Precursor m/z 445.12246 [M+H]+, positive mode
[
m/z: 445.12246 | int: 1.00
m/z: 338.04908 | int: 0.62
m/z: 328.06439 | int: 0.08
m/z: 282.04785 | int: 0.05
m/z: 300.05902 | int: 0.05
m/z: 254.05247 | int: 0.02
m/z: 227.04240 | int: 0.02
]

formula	C20H15F3N6O3
smiles	CN(C(=O)Cn1cnc2c(nnn2-c2ccc(OC(F)(F)F)cc2)c1=O)c1ccccc1
instrument	Orbitrap ID-X
collision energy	NCE 20%
